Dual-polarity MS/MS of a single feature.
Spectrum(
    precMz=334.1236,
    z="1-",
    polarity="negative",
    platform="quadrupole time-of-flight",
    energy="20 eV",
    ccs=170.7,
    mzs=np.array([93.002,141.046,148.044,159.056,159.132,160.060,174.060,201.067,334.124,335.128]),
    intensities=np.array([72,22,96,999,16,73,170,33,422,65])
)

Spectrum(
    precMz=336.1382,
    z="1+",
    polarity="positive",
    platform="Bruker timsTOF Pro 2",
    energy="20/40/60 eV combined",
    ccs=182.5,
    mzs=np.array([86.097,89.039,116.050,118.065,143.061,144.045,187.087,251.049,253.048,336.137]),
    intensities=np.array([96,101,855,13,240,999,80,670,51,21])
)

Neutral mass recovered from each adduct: 335.1309 from 334.1236 as [M-H]-; 335.1309 from 336.1382 as [M+H]+.
- Chemical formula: C16H21N3O3S
- Product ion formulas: from the [M+H]+ precursor, 251.049 C11H11N2O3S+; 144.045 C9H6NO+; 143.061 C9H7N2+; 116.050 C8H6N+; 86.097 C5H12N+
- Give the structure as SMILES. O=C(NCCS(=O)(=O)NCC1CCC1)c1cccc2cc[nH]c12
